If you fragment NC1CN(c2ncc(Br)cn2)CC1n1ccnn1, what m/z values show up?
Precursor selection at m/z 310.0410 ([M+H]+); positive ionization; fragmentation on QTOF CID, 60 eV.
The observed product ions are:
peakList <- data.frame(x = c(92.037, 93.045, 107.048, 118.053, 129.929, 144.056, 145.063, 146.070, 156.940, 173.967, 185.966, 223.982),
  y = c(43, 37, 30, 81, 34, 55, 44, 40, 100, 53, 50, 47),
  label = c("C5H4N2+", "C5H5N2+", "C5H5N3+", NA, NA, "C8H6N3+", "C8H7N3+", "C8H8N3+", "C4H2BrN2+", "C4H5BrN3+", "C5H5BrN3+", "C8H7BrN3+"))
